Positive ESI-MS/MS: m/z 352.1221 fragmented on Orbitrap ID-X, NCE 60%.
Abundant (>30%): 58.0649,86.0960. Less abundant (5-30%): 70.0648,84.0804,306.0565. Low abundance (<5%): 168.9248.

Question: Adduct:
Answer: [M]+
Question: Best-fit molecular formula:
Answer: C18H19F3N2S
Question: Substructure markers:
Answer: 58.0649 = dimethyliminium
Question: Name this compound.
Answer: triflupromazine
Question: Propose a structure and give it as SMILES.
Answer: CN(C)CCCN1c2ccccc2Sc2ccc(C(F)(F)F)cc21
